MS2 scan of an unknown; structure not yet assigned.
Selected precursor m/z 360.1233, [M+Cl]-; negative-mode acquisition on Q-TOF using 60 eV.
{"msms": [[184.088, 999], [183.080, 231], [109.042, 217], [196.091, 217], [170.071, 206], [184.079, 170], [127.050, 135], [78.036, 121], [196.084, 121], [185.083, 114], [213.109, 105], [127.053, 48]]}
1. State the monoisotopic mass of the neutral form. 325.1539
2. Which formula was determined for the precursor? C17H19ClN5O2-
3. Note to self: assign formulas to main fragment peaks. 184.088 C11H10N3-; 127.050 C5H7N2O2-; 78.036 C5H4N-
4. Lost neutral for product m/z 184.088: C6H9ClN2O2
5. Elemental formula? C17H19N5O2
6. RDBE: 11
7. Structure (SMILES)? c1ccc(-c2n[nH]c(C3CCCN3C(=O)C3CCC(=O)N3)n2)cc1
